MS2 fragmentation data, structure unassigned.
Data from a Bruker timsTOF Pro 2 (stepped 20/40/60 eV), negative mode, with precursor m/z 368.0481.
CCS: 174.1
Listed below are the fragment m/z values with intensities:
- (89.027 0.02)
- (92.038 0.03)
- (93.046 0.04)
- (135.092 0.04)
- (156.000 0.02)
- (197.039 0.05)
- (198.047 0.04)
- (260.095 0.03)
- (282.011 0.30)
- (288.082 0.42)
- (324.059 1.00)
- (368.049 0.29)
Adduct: [M-H]-
Neutral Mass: 369.0550
Precursor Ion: C15H15ClN3O4S-
Fragments: 324.059 C14H15ClN3O2S-, 288.082 C14H14N3O2S-, 282.011 C11H9ClN3O2S-
Neutral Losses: CO2 (carbon dioxide) to 324.059
Formula: C15H16ClN3O4S
Rdbe: 9
Groups: carboxylic acid, aniline nitrogen, sulfonamide, benzene ring, imidazole, aryl chloride
Smiles: CC1CCCc2nc(S(=O)(=O)Nc3ccc(Cl)c(C(=O)O)c3)cn21
Name: 2-chloro-5-{5-methyl-5H,6H,7H,8H-imidazo[1,2-a]pyridine-2-sulfonamido}benzoic acid
